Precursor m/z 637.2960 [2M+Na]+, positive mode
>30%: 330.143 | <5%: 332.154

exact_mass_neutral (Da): 307.1532. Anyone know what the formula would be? C15H21N3O4. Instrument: Bruker timsTOF Pro 2. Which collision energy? 20 eV. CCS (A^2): 239.1.
